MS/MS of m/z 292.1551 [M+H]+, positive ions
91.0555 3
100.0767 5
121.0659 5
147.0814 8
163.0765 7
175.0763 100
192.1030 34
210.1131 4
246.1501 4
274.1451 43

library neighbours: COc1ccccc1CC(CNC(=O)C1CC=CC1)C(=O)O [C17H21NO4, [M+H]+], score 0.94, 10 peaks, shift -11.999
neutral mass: 291.1471
formula: C16H21NO4
diagnostic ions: 91.0555 = benzyl/tropylium
smiles: COc1ccccc1CC(CNC(=O)C1CCC1)C(=O)O
instrument: Bruker timsTOF Pro 2
collision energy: 20 eV
ccs: 164.6
